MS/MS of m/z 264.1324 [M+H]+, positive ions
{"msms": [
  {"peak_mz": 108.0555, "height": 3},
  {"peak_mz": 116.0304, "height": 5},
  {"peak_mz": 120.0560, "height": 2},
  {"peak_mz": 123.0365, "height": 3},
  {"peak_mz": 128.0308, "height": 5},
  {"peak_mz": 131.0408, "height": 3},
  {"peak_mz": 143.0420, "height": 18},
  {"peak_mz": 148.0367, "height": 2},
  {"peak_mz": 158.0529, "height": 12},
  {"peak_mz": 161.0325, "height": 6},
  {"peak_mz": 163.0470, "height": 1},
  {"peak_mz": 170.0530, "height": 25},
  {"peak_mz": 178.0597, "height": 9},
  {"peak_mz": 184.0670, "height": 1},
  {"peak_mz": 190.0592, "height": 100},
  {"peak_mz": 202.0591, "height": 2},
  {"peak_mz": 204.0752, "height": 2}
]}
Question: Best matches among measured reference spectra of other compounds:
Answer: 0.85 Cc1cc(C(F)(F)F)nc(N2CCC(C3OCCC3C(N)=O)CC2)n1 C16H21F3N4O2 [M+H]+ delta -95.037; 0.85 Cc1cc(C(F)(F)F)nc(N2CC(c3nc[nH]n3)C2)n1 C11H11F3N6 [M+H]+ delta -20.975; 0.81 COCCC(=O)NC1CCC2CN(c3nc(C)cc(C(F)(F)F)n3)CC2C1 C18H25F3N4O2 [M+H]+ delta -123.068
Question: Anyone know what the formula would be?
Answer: C11H16F3N3O
Question: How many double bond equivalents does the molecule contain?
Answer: 4
Question: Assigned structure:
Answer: CCCC(O)CNc1nc(C)cc(C(F)(F)F)n1
Question: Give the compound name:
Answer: 1-{[4-methyl-6-(trifluoromethyl)pyrimidin-2-yl]amino}pentan-2-ol
Question: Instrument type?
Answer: Bruker timsTOF Pro 2
Question: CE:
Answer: 40 eV
Question: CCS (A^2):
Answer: 156.5
